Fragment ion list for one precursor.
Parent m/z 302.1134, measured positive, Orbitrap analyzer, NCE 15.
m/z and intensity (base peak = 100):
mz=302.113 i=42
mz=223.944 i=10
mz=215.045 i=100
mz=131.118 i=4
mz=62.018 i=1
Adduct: [M+H]+
Formula: C13H17F2N3OS
Smiles: c1c(F)cc(F)cc1NC(=S)NCCN1CCOCC1
